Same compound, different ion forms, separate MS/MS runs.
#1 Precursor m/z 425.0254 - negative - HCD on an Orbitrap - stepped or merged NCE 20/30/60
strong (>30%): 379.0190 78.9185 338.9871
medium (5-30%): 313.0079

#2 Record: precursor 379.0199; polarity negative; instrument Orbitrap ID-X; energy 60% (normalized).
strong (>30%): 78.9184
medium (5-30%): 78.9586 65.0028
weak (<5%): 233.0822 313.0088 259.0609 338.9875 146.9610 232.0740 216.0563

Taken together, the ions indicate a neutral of 380.0272 from 425.0254 as [M+HCOO]-, 380.0272 from 379.0199 as [M-H]-.
Determine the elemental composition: C18H13BrN4O
What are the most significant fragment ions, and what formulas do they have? from the [M-H]- precursor, 78.9184 Br-; 65.0028 C4HO-
So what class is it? Benzodiazines
Can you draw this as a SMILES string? CC#CC(=O)Nc1ccc2ncnc(Nc3cccc(Br)c3)c2c1
